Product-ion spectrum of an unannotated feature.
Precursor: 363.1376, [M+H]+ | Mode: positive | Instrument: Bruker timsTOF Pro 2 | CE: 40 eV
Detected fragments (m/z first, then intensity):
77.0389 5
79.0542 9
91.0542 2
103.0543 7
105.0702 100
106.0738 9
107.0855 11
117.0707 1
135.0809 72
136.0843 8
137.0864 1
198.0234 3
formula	C18H22N2O4S
smiles	COc1ccc(C)cc1CN(C)C(=O)c1ccccc1NS(C)(=O)=O
